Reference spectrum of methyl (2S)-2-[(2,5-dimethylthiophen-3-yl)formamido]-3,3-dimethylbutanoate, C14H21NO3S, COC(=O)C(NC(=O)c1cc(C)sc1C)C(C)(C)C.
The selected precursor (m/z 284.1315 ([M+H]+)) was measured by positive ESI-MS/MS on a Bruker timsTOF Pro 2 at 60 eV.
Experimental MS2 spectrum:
111.027 100
139.022 100
77.039 67
67.054 49
78.047 44
70.995 24
65.039 14
85.010 10
82.995 6
113.023 5
110.018 3
68.979 3
109.011 3
CCS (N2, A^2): 164.9
